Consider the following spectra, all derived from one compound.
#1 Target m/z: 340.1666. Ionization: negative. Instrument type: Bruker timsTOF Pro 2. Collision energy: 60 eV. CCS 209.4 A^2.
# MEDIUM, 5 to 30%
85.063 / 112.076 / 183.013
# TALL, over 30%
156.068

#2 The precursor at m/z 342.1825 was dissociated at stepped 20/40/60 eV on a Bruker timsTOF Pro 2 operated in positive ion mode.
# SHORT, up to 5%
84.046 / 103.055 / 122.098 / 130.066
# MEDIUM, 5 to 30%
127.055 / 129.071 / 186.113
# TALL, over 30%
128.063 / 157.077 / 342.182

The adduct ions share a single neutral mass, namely 341.1739 from 340.1666 as [M-H]-; 341.1752 from 342.1825 as [M+H]+.
Q: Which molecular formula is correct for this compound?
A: C19H23N3O3
Q: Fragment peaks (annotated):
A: from the [M+H]+ precursor, 186.113 C9H16NO3+, 157.077 C10H9N2+
Q: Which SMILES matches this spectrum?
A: O=C(O)CC1CN(Cc2cc(-c3ccccc3)n[nH]2)C2(CCC2)CO1
